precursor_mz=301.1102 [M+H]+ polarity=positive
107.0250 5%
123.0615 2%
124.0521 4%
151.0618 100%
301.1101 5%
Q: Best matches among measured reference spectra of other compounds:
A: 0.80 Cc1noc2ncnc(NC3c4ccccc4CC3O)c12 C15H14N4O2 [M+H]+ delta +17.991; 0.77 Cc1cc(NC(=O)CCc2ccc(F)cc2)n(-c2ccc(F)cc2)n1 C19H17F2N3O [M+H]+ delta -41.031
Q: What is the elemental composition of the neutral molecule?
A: C15H13FN4O2
Q: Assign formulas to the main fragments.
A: 151.0618 C6H7N4O+
Q: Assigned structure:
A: Cc1noc2ncnc(NC3CCOc4ccc(F)cc43)c12
Q: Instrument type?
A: Bruker timsTOF Pro 2
Q: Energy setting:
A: 20 eV
Q: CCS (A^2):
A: 169.7
